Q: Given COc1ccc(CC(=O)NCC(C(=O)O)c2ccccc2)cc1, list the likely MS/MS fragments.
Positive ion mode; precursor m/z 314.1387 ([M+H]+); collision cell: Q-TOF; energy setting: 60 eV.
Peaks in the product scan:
77.0396 24 C6H5+
78.0472 14 C6H6+
79.0551 3 C6H7+
91.0549 22 C7H7+
93.0708 3 C7H9+
103.0549 33 C8H7+
106.0418 4 C7H6O+
118.0656 3 C8H8N+
120.0815 16 C8H10N+
121.0655 100 C8H9O+
CCS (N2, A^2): 255.2
